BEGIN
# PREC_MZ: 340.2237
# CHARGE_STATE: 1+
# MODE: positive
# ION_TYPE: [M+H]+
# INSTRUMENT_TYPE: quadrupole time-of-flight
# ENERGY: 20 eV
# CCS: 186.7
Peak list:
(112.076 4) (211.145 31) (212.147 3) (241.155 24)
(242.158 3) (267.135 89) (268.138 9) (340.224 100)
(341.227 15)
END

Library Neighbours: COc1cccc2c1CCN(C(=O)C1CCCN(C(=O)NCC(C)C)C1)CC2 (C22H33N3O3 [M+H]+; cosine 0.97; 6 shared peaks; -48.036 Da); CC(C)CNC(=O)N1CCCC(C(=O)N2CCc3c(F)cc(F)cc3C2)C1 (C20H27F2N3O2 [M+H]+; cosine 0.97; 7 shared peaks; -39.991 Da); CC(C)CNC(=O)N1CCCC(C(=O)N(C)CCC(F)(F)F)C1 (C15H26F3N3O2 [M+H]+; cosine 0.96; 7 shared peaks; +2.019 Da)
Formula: C17H29N3O4
Precursor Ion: C17H30N3O4+
Smiles: CC(C)CNC(=O)N1CCCC(C(=O)N2CCC(C(=O)O)CC2)C1
Name: 1-{1-[(2-methylpropyl)carbamoyl]piperidine-3-carbonyl}piperidine-4-carboxylic acid
